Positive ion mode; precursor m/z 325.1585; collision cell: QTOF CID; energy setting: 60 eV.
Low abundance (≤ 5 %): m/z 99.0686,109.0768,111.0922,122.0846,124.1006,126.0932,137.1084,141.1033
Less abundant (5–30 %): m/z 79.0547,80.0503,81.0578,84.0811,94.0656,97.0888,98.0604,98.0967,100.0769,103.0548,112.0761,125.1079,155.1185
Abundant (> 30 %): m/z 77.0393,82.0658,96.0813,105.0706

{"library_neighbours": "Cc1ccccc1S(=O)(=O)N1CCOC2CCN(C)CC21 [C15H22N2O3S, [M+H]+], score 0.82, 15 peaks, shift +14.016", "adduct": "[M+H]+", "neutral_mass": "324.1508", "formula": "C16H24N2O3S", "fragments": "105.0706 C8H9+, 82.0658 C5H8N+, 77.0393 C6H5+", "diagnostic_ions": "84.0811 = tetrahydropyridinium (piperidine type); 77.0393 = phenyl", "rdbe": "6", "smiles": "S(=O)(=O)(c1ccc(C)cc1C)N1CCOC2CCN(C)CC21"}
